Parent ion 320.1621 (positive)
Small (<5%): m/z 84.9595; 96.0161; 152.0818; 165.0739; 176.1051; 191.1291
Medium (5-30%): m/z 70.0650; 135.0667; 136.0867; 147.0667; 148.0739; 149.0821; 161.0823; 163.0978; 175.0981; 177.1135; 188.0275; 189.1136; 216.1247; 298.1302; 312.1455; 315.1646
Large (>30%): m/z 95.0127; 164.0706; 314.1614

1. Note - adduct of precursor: [M+NH4]+
2. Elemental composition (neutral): C17H14N6
3. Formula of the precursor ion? C17H18N7+
4. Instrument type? Orbitrap ID-X
5. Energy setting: NCE 60
